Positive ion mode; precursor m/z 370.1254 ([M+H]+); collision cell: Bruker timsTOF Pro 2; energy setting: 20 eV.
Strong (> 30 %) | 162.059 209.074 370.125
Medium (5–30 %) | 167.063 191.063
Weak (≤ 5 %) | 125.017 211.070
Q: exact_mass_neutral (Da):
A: 369.1165
Q: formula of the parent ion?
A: C18H25ClNO3S+
Q: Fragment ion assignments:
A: 209.074 C12H14ClO+; 191.063 C12H12Cl+; 167.063 C10H12Cl+; 162.059 C6H12NO2S+
Q: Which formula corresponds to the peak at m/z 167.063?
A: C10H12Cl+
Q: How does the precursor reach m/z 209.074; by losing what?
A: C6H11NO2S
Q: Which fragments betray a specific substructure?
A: 125.017 = chlorobenzyl
Q: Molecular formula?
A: C18H24ClNO3S
Q: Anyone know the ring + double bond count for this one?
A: 7
Q: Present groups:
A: amide; sulfone; benzene ring; pyrrolidine; aryl chloride
Q: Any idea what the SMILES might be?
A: CC(C)(CC(=O)N1CC2CCS(=O)(=O)C2C1)Cc1ccc(Cl)cc1
